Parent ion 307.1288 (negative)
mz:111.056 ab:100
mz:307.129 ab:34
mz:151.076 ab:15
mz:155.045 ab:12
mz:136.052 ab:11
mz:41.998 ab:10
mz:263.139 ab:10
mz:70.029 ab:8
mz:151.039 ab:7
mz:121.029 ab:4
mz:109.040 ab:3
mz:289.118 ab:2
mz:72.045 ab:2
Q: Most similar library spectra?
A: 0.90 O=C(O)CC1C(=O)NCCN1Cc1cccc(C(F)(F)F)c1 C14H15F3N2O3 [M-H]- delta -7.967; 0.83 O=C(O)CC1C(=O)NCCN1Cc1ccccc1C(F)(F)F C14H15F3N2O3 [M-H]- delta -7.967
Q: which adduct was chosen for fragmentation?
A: [M-H]-
Q: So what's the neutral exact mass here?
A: 308.1372
Q: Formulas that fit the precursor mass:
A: C16H21FN2OS (+0.7 ppm), C15H20N2O5 (-3.7 ppm), C11H16F4N6 (-3.8 ppm), C19H20N2S (+4.4 ppm), C11H16N8O3 (+5.0 ppm); 15 CHNOPSFCl formulas within 5 ppm
Q: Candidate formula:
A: C15H20N2O5
Q: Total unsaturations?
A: 7
Q: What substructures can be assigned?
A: carboxylic acid; lactam; methoxy; tertiary amine; benzene ring; piperazine
Q: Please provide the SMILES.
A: COc1cc(CN2CCNC(=O)C2CC(=O)O)cc(OC)c1
Q: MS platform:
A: Orbitrap ID-X
Q: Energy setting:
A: NCE 20/30/60 merged
